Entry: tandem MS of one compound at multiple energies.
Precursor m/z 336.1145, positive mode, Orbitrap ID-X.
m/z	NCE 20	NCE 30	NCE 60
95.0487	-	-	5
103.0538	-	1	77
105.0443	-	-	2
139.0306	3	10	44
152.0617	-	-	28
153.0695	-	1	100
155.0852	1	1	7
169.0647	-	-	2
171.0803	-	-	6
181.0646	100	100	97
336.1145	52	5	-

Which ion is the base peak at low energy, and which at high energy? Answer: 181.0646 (C13H9O+) and 153.0695 (C12H9+), respectively.
ADDUCT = [M+H]+
FRAGMENTS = 181.0646 C13H9O+, 153.0695 C12H9+, 152.0617 C12H8+, 139.0306 C8H8Cl+, 103.0538 C8H7+
FORMULA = C21H18ClNO
SMILES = O=C(NCCc1cccc(Cl)c1)c1ccc(-c2ccccc2)cc1
